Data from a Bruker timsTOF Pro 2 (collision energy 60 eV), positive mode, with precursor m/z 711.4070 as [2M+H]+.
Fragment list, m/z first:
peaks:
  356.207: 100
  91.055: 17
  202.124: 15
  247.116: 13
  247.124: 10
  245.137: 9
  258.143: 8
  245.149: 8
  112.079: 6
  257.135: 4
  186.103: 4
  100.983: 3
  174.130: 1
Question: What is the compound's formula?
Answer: C19H25N5O2
Question: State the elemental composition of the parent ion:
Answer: C38H51N10O4+
Question: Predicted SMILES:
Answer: CNC(=O)Cn1cc(NC(=O)C2CN(Cc3ccccc3)CC2C)cn1
Question: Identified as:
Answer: (3S,4S)-1-benzyl-4-methyl-N-{1-[(methylcarbamoyl)methyl]-1H-pyrazol-4-yl}pyrrolidine-3-carboxamide
